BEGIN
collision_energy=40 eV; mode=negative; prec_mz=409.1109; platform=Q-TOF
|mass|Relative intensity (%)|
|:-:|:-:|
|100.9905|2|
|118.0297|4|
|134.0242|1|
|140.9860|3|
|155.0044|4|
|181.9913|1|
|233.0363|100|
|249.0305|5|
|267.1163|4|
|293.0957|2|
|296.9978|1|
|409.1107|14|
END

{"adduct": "[M-H]-", "neutral_mass": "410.1179", "formula": "C18H23ClN4O3S", "groups": "amide, sulfonamide, benzene ring, pyrazole, aryl chloride", "smiles": "CN(C1CCCCC1)S(=O)(=O)c1ccc(NC(=O)Cn2cc(Cl)cn2)cc1"}
